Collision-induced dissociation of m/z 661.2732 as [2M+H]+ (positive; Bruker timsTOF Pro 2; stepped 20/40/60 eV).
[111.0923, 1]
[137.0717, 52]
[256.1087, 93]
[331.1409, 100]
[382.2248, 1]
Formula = C16H18N4O4
Fragments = 256.1087 C14H14N3O2+; 137.0717 C7H9N2O+
Smiles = Cc1nn(C)c(C)c1C(=O)Nc1ccc(C(=O)NCC(=O)O)cc1
